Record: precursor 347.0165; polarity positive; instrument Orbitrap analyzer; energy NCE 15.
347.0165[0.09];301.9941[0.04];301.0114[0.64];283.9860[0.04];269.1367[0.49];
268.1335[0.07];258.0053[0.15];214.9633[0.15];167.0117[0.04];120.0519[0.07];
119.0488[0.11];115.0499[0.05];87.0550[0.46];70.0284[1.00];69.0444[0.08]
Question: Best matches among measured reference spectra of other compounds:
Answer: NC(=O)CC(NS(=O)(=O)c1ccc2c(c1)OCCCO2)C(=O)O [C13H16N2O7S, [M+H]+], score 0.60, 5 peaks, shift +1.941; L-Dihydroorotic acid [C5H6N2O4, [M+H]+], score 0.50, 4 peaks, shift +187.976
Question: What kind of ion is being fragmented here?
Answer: [M+H]+
Question: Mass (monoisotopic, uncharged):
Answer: 346.0093
Question: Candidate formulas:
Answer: C12H11FN2O5S2 (-0.3 ppm), C8H7F4N4O5P (+0.6 ppm), C14H8FN4O2PS (+0.8 ppm), C14H15ClO4S2 (-2.3 ppm); 71 CHNOPSFCl formulas within 5 ppm
Question: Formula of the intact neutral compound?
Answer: C12H11FN2O5S2
Question: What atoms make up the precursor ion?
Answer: C12H12FN2O5S2+
Question: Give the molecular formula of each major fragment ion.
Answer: 301.0114 C11H10FN2O3S2+, 258.0053 C10H9FNO2S2+, 214.9633 C8H4FO2S2+, 167.0117 C3H7N2O4S+, 115.0499 C4H7N2O2+, 87.0550 C3H7N2O+, 70.0284 C3H4NO+, 69.0444 C3H5N2+
